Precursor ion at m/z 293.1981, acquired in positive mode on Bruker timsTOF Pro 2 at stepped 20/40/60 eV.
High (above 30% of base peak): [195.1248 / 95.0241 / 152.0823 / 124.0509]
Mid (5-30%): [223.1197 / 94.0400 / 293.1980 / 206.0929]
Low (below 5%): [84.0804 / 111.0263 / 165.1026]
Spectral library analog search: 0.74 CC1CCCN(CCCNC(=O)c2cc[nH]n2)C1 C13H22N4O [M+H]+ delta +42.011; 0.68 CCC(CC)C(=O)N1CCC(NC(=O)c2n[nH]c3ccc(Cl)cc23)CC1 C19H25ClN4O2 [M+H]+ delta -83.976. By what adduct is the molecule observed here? [M+H]+. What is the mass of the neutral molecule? 292.1899. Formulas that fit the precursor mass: C13H29N2O3P (-2.6 ppm), C15H24N4O2 (+3.1 ppm), C15H32OS2 (+4.7 ppm), C14H28O6 (+7.6 ppm), C12H28N4O2S (-8.5 ppm); 11 CHNOPSFCl formulas within 10 ppm. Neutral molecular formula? C15H24N4O2. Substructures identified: amide, lactam, pyrazole. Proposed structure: CCC(CC)n1nccc1C(=O)N1CCCNC(=O)C1C.
